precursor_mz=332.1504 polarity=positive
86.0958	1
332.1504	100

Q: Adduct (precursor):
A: [M+H]+
Q: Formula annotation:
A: C19H17N5O
Q: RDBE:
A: 14
Q: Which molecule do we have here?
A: 4-METHYL-2-(PYRIDIN-3-YL)-8-[(PYRIDIN-4-YL)METHYL]-5H,6H,7H,8H-PYRIDO[2,3-D]PYRIMIDIN-7-ONE
Q: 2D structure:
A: Cc1nc(-c2cccnc2)nc2c1CCC(=O)N2Cc1ccncc1
Q: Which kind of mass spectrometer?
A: Orbitrap ID-X
Q: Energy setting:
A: NCE 20%
